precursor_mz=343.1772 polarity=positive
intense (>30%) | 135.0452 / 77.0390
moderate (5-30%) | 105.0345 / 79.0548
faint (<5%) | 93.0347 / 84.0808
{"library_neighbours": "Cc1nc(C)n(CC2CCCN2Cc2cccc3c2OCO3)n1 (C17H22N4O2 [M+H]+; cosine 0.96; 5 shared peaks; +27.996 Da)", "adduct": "[M+H]+", "formula": "C18H22N4O3", "fragments": "135.0452 C8H7O2+, 105.0345 C7H5O+, 79.0548 C6H7+, 77.0390 C6H5+", "diagnostic_ions": "77.0390 = phenyl", "rdbe": "10", "smiles": "CNC(=O)c1ccn(C2CCCN(Cc3cccc4c3OCO4)C2)n1", "instrument": "Bruker timsTOF Pro 2", "collision_energy": "60 eV", "ccs": "178.2"}
